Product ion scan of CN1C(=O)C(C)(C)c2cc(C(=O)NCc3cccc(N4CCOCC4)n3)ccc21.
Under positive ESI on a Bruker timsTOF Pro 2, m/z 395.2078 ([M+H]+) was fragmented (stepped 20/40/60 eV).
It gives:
above 30% of base peak: 202.0872; 395.2084
5-30%: 174.0917; 187.0632; 159.0683
below 5%: 131.0733
